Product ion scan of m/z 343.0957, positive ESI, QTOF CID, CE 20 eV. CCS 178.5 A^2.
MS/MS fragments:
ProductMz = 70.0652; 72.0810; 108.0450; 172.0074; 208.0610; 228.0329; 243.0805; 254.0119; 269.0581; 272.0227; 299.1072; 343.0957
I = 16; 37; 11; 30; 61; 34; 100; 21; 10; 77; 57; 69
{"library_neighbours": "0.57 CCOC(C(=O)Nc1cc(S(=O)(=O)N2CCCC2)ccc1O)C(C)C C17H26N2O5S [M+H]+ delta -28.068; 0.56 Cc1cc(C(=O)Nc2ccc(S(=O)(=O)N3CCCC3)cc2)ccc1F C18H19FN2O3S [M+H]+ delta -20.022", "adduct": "[M+H]+", "neutral_mass": "342.0886", "candidate_formulas": "C14H18N2O6S (-0.4 ppm), C10H14N8O4S (+7.5 ppm), C20H11FN4O (-9.5 ppm); 103 CHNOPSFCl formulas within 10 ppm", "formula": "C14H18N2O6S", "rdbe": "7", "smiles": "CC(C(=O)O)C(=O)Nc1cc(S(=O)(=O)N2CCCC2)ccc1O", "name": "2-{[2-hydroxy-5-(pyrrolidine-1-sulfonyl)phenyl]carbamoyl}-2-methylacetic acid"}
